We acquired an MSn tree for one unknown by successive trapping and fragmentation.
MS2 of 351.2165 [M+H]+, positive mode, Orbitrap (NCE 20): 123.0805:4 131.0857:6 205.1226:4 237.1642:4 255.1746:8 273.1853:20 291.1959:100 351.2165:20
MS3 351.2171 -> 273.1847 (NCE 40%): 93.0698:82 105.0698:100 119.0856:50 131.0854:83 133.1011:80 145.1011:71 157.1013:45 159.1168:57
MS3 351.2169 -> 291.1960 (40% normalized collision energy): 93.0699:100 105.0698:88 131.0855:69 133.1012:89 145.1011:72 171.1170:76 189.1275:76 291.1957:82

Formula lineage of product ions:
C20H31O5+ -(C2H6O3)-> C18H25O2+
C20H31O5+ -(C2H4O2)-> C18H27O3+
Question: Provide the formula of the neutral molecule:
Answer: C20H30O5
Question: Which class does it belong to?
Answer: Fatty acids and conjugates
Question: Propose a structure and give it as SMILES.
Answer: OC(=O)CCC(CCCCC1=C(CC=CCC)C(=O)CC1)OC(C)=O
